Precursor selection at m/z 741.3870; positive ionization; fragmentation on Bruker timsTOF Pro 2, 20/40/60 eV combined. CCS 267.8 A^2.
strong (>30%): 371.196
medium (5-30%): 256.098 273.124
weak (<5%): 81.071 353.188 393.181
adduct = [2M+H]+
neutral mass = 370.1893
formula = C21H26N2O4
fragments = 371.196 C21H27N2O4+; 273.124 C15H17N2O3+; 256.098 C15H14NO3+
smiles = O=C(NCCC1CCCO1)c1ccc2c(c1)C(=O)N(C1CCCCC1)C2=O
